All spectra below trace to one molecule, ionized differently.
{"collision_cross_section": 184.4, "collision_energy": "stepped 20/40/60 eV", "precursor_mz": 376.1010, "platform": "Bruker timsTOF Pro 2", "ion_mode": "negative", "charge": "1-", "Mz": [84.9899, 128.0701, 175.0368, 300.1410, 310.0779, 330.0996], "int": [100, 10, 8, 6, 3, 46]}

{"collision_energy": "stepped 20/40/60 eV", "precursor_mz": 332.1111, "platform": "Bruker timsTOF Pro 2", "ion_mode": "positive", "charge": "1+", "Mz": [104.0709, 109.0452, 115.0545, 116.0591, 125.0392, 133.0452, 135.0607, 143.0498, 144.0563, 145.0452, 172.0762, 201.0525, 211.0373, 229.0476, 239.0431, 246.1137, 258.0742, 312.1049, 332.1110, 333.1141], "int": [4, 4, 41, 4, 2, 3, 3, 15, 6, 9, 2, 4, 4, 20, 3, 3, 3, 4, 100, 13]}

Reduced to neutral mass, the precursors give 331.1028 from 376.1010 as [M+HCOO]-; 331.1038 from 332.1111 as [M+H]+.
1. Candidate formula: C15H16F3NO4
2. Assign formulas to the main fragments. from the [M+HCOO]- precursor, 175.0368 C11H5F2-, 84.9899 CF3O-
3. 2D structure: O=C(C1CC1c1ccccc1OC(F)(F)F)N1CC(O)(CO)C1
